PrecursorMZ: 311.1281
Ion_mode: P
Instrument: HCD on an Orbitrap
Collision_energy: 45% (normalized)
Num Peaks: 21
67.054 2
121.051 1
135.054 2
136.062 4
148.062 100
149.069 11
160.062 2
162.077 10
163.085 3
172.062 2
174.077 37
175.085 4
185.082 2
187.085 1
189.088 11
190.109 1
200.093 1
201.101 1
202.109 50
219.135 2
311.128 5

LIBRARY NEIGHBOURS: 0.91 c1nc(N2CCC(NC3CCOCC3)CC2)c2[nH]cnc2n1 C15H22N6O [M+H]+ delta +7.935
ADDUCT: [M+H]+
NEUTRAL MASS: 310.1212
CANDIDATE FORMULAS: C12H18N6O2S (-1.2 ppm), C16H19FO5 (-2.7 ppm), C7H18F4N6OS (+3.0 ppm), C9H19FN6O3S (-4.9 ppm); 19 CHNOPSFCl formulas within 5 ppm
FORMULA: C12H18N6O2S
RDBE: 7
GROUPS: sulfonamide; piperidine; imidazole; pyrimidine
SMILES: CCS(=O)(=O)NC1CCN(c2ncnc3nc[nH]c23)CC1
